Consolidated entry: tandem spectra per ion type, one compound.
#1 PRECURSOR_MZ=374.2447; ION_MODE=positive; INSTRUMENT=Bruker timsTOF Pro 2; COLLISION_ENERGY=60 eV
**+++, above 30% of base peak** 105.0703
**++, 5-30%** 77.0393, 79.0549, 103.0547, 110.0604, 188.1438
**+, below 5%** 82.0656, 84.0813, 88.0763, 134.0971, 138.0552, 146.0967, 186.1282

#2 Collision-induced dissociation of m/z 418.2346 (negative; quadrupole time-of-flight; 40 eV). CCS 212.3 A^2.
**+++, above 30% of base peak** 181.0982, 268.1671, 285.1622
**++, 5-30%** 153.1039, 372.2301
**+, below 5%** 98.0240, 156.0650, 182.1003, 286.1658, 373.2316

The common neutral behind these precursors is 373.2374 from 374.2447 as [M+H]+, 373.2364 from 418.2346 as [M+HCOO]-.
Assigned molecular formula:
C21H31N3O3
MS2 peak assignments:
from the [M+HCOO]- precursor, 372.2301 C21H30N3O3-, 285.1622 C17H21N2O2-, 268.1671 C13H22N3O3-, 181.0982 C9H13N2O2-, 153.1039 C8H13N2O-
Translate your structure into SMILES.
COCCN1CC(C(=O)NC2CCN(CCc3ccccc3)CC2)CC1=O
